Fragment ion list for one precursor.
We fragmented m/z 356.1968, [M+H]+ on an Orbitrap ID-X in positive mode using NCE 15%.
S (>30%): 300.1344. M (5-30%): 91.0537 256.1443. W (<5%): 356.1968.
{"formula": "C20H25N3O3", "smiles": "CC(C)(C)n1nc(C2CCC(=O)C2)cc1NC(=O)OCc1ccccc1"}
